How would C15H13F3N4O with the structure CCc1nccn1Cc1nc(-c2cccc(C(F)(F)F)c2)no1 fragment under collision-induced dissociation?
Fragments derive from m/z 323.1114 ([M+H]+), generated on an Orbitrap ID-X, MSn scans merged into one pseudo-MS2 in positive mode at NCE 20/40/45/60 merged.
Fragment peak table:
323.1114 (100), 109.0759 (91), 145.0258 (63), 199.0477 (41), 110.0836 (24), 137.0708 (19), 75.0228 (14), 81.0446 (11), 123.0352 (9), 56.0494 (8), 113.0396 (6), 136.0868 (5)
